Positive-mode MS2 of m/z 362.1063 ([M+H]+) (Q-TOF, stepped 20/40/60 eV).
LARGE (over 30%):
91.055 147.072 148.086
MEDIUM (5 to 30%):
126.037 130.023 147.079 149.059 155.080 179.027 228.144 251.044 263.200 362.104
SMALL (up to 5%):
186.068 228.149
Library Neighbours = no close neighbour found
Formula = C18H19NO5S
Fragments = 148.086 C10H12O+; 147.079 C10H11O+; 126.037 C6H8NS+; 91.055 C7H7+
Diagnostic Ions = 91.055 = benzyl/tropylium
Smiles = S(=O)(=O)(NCC1CCOc2ccccc21)c1cccc2c1OCCO2
Name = N-[(3,4-dihydro-2H-1-benzopyran-4-yl)methyl]-2,3-dihydro-1,4-benzodioxine-5-sulfonamide
